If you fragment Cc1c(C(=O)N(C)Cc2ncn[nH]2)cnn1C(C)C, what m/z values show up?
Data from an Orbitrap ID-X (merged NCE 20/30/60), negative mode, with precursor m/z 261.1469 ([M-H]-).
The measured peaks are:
│ m/e │ Height │ annotation │
│ 261.1461 │ 100 │ C12H17N6O- │
│ 180.1135 │ 77 │ C9H14N3O- │
│ 81.0453 │ 75 │ C4H5N2- │
│ 123.0922 │ 31 │ C7H11N2- │
│ 111.0671 │ 10 │ C4H7N4- │
